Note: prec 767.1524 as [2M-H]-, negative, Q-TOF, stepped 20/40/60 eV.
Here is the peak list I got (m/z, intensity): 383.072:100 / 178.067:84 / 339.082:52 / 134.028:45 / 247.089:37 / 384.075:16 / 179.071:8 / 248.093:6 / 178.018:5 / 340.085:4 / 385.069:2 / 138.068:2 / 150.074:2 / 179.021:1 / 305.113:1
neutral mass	384.0791
precursor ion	C32H33F2N4O12S2-
fragments	339.082 C15H16FN2O4S-, 247.089 C13H12FN2O2-, 178.067 C10H9FNO-, 178.018 C5H8NO4S-, 134.028 C4H8NO2S-
formula	C16H17FN2O6S
rdbe	9
groups	carboxylic acid; amide; lactam; sulfone; benzene ring; aryl fluoride
smiles	O=C(O)C1CS(=O)(=O)CCN1C(=O)C1CCN(c2ccc(F)cc2)C1=O
name	4-[1-(4-fluorophenyl)-2-oxopyrrolidine-3-carbonyl]-1,1-dioxo-1lambda6-thiomorpholine-3-carboxylic acid
